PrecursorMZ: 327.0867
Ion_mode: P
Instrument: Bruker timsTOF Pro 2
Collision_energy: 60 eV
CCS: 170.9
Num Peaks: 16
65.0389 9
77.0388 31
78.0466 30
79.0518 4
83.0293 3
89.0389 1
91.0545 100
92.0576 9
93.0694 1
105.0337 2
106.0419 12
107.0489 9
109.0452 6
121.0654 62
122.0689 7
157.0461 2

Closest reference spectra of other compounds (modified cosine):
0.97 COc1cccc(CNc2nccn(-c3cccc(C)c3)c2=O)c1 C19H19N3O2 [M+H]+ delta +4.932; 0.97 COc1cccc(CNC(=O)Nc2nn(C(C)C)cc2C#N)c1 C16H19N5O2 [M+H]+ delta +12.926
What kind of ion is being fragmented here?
[M+H]+
Formula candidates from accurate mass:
C12H20Cl2N2O4 (-1.8 ppm), C16H16F2O3S (+1.8 ppm), C16H19FO2S2 (-5.0 ppm), C18H15ClN2O2 (-8.5 ppm); 85 CHNOPSFCl formulas within 10 ppm
Formula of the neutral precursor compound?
C16H16F2O3S
What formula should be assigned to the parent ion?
C16H17F2O3S+
Which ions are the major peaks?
91.0545 C7H7+, 78.0466 C6H6+, 77.0388 C6H5+
Structure, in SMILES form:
COc1cccc(CS(=O)Cc2cccc(OC(F)F)c2)c1
Record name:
1-({[3-(difluoromethoxy)phenyl]methanesulfinyl}methyl)-3-methoxybenzene
